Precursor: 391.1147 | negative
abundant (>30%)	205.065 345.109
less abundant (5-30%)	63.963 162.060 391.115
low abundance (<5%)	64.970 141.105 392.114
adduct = [M+HCOO]-
formula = C15H20F2N2O3S
fragments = 345.109 C15H19F2N2O3S-; 205.065 C7H13N2O3S-; 162.060 C6H12NO2S-
neutral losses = CH2O2 (formic acid from the adduct) to 345.109
smiles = O=C(NCCc1ccc(F)c(F)c1)NCC1CCS(=O)(=O)CC1
instrument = Bruker timsTOF Pro 2
collision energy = stepped 20/40/60 eV
ccs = 189.7
